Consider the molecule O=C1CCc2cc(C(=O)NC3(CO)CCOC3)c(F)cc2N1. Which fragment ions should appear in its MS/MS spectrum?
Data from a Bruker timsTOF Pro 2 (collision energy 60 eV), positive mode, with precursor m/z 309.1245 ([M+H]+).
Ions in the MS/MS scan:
95.029 | 10 "C6H4F+"; 102.034 | 5 "C7H4N+"; 109.045 | 28 "C7H6F+"; 116.050 | 12; 122.040 | 29 "C7H5FN+"; 135.048 | 33 "C8H6FN+"; 136.056 | 100 "C8H7FN+"; 149.050 | 5 "C8H6FN2+"; 150.035 | 42 "C8H5FNO+"; 164.051 | 70 "C9H7FNO+"; 191.060 | 7; 192.046 | 85 "C10H7FNO2+"
CCS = 170.2
